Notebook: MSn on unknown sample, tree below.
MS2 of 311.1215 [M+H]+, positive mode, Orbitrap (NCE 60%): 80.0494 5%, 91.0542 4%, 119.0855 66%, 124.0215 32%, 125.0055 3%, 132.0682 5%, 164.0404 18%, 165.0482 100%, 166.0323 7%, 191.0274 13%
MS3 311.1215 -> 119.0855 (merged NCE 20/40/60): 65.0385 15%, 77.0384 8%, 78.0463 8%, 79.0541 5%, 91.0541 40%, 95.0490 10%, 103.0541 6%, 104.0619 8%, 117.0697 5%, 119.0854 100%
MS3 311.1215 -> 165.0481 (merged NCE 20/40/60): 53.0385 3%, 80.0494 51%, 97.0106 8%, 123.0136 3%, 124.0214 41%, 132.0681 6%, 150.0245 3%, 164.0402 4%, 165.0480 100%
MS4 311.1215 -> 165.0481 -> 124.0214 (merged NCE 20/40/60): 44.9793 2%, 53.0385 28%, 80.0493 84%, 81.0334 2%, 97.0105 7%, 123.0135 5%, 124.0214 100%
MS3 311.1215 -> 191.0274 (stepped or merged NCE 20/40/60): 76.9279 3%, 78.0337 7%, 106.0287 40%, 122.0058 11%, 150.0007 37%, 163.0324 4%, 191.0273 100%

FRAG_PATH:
C18H19N2OS+ -(C9H8N2OS)-> C9H11+
C18H19N2OS+ -(C10H10O)-> C8H9N2S+ -(C2H3N)-> C6H6NS+
C18H19N2OS+ -(C9H12)-> C9H7N2OS+
Identify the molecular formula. C18H18N2OS
Q: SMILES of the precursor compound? Cc1ccc(CC(=O)Nc2ccc3sc(C)nc3c2)c(C)c1
